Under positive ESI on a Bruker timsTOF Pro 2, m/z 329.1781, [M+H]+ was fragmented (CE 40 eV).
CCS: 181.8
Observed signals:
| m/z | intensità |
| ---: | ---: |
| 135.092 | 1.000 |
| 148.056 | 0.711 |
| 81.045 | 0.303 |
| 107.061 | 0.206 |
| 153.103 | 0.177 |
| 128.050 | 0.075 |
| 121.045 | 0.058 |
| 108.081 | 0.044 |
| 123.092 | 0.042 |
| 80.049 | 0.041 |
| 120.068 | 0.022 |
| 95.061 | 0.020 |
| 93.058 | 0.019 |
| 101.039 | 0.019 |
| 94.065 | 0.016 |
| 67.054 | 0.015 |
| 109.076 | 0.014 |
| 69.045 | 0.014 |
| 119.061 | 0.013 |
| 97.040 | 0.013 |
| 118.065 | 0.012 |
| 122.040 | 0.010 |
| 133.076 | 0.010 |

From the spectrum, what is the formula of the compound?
C18H21FN4O
Which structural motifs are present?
secondary amine, nitrile, benzene ring, pyrazole, aryl fluoride
Enter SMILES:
CC(NCC1CCCOC1c1ccn[nH]1)c1ccc(C#N)c(F)c1
